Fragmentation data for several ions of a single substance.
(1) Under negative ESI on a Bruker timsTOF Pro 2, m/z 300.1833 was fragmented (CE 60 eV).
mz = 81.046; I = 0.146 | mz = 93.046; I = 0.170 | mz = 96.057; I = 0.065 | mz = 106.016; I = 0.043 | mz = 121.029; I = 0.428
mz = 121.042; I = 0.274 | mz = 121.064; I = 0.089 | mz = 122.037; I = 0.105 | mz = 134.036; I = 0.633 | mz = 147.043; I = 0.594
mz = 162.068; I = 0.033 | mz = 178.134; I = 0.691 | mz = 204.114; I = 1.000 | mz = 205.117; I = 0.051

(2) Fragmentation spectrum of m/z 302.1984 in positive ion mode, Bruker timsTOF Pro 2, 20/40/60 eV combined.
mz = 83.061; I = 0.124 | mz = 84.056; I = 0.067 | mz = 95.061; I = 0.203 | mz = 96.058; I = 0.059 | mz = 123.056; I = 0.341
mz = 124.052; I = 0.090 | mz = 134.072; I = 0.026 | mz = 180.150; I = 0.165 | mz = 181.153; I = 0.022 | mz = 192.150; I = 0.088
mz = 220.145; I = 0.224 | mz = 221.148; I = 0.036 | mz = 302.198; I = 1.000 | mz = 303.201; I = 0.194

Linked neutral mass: 301.1906 from 300.1833 as [M-H]-, 301.1911 from 302.1984 as [M+H]+
1. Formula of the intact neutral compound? C16H23N5O
2. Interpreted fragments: from the [M+H]+ precursor, 220.145 C12H18N3O+, 180.150 C10H18N3+, 123.056 C6H7N2O+, 95.061 C5H7N2+, 83.061 C4H7N2+
3. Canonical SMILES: Cc1nccn1CC(=O)Nc1cc(C2CCCCCC2)[nH]n1
